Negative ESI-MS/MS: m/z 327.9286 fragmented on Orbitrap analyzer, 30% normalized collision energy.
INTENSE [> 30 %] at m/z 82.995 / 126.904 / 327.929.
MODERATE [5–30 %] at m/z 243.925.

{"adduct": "[M-H]-", "formula": "C11H8INOS", "fragments": "243.925 C7H3INO-, 126.904 I-, 82.995 C4H3S-", "groups": "amide, benzene ring, thiophene", "smiles": "O=C(Nc1ccc(I)cc1)c1cccs1"}
